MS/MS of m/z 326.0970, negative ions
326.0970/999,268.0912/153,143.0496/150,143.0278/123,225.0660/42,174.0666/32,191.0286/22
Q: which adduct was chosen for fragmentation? [M-H]-
What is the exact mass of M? 327.1041
State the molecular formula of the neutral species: C17H17N3O2S
Main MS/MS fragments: 268.0912 C15H14N3S-; 143.0496 C10H7O-
Suggested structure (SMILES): CC(C)c1nnc(NC(=O)COc2ccc3ccccc3c2)s1
Instrument: Orbitrap ID-X
Collision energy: NCE 20
